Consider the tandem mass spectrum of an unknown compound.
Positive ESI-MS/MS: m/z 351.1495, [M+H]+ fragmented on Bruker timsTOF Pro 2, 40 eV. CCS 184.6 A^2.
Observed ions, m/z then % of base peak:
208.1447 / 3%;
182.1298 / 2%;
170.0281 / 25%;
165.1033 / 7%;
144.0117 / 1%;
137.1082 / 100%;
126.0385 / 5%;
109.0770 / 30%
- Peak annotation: 170.0281 C7H8NO2S+, 137.1082 C8H13N2+, 109.0770 C6H9N2+
- The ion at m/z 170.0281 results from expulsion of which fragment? C9H15N3O
- Which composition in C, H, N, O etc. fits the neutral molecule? C16H22N4O3S
- Suggested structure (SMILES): c1(C)nn(CC)c(C)c1CC(=O)NC(C)c1nc(C)c(C(=O)O)s1
